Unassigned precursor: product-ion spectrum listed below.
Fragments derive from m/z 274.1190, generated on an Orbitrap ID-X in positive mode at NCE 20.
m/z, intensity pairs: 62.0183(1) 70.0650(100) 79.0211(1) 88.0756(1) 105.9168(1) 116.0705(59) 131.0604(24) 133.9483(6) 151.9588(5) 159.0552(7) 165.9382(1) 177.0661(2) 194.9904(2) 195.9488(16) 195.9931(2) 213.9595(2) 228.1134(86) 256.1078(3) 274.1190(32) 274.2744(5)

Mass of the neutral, [M+H]+ basis: 274.1190 - 1.0073 = 273.1117 Da
A 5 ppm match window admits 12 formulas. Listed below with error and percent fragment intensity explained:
C6H17ClFN7O2 +0.3 ppm, 81%
C14H15N3O3 +1.4 ppm, 89%
C7H21ClN5O2P -1.5 ppm, 85%
C10H19F3NO2P +4.3 ppm, 51%
Scoring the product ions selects C14H15N3O3 (mass error +1.4 ppm, RDBE 9).
How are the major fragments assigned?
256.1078 C14H14N3O2+, loss of water (H2O)
228.1134 C13H14N3O+, loss of formic acid (or H2O + CO) (CH2O2)
159.0552 C9H7N2O+, loss of C5H9NO2
131.0604 C8H7N2+, loss of C6H9NO3
116.0705 C5H10NO2+, loss of C9H6N2O
70.0650 C4H8N+, loss of C10H8N2O3; pyrrolinium (proline/pyrrolidine immonium)
Substructures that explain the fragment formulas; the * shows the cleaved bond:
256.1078 *C(=O)C1CCCN1C(=O)Cc1[nH]nc2ccccc12
228.1134 *C1CCCN1C(=O)Cc1[nH]nc2ccccc12
159.0552 *C(=O)Cc1[nH]nc2ccccc12
131.0604 *Cc1[nH]nc2ccccc12
Record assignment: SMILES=O=C(O)C1CCCN1C(=O)Cc1[nH]nc2ccccc12; formula=C14H15N3O3
Exact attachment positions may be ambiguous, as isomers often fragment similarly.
